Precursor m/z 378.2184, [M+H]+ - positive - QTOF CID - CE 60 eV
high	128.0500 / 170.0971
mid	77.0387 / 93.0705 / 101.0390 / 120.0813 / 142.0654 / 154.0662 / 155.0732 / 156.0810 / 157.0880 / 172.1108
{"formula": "C23H27N3O2", "groups": "amide; methoxy; benzene ring; pyridine", "name": "N-[(4-methoxy-3,5-dimethylpyridin-2-yl)methyl]-N-methyl-2-(propan-2-yl)quinoline-4-carboxamide", "smiles": "COc1c(C)cnc(CN(C)C(=O)c2cc(C(C)C)nc3ccccc23)c1C"}
